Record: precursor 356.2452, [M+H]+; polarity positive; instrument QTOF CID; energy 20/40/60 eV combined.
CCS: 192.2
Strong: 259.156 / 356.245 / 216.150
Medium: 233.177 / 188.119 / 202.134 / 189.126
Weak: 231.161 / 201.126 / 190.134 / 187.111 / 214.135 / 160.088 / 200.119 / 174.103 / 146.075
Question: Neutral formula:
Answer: C20H29N5O
Question: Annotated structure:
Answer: O=C(NC1CC=CCC1)N1CCC(c2nccc(N3CCCC3)n2)CC1
